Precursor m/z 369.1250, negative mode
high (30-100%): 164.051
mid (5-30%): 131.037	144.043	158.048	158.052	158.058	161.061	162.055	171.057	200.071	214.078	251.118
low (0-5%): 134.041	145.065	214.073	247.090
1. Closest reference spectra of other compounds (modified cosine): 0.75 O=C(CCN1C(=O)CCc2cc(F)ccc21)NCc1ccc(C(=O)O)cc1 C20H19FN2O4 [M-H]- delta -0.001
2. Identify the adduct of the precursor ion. [M-H]-
3. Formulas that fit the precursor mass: C20H19FN2O4 (-1.6 ppm), C20H25ClF2S (-2.9 ppm), C15H22N4O5S (+3.2 ppm), C13H25ClFN4O3P (-3.8 ppm), C13H21F3N4O3S (+9.8 ppm); 106 CHNOPSFCl formulas within 10 ppm
4. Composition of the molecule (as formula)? C20H19FN2O4
5. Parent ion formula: C20H18FN2O4-
6. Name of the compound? 3-{[3-(6-fluoro-2-oxo-1,2,3,4-tetrahydroquinolin-1-yl)propanamido]methyl}benzoic acid
7. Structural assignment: O=C(CCN1C(=O)CCc2cc(F)ccc21)NCc1cccc(C(=O)O)c1
8. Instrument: Bruker timsTOF Pro 2
9. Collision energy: 40 eV
10. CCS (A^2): 183.9
